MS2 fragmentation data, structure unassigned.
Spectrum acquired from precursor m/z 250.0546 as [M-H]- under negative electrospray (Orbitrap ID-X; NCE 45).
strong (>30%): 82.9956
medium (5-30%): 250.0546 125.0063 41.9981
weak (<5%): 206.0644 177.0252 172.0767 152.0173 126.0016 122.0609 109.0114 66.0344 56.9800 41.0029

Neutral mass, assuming [M-H]-: 250.0546 + 1.0073 = 251.0619 Da.
A 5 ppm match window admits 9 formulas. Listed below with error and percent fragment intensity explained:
C12H13NO3S +1.0 ppm, 100%
C9H14FNO4S -3.5 ppm, 95%
C7H14ClN5OS +4.5 ppm, 96%
Under C12H13NO3S, m/z 206.0644 reads as C11H12NOS-; under C7H14ClN5OS it has no valid formula.
Record: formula C12H13NO3S; mass accuracy +1.0 ppm; RDBE 7; chosen by fragment support.
Here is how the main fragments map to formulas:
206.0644 C11H12NOS-, loss of carbon dioxide (CO2)
152.0173 C7H6NOS-, loss of C5H6O2
82.9956 C4H3S-, loss of C8H9NO3
41.9981 CNO-, loss of C11H12O2S; cyanate
The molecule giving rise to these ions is C12CCC(CC1C(=O)O)N2C(=O)c1ccsc1 (C12H13NO3S).
